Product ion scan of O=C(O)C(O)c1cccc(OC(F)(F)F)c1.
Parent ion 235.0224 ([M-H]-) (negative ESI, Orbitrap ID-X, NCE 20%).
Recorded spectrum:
191.0322 100
84.9902 59
141.0011 5
235.0223 3 C9H6F3O4-
125.0062 2
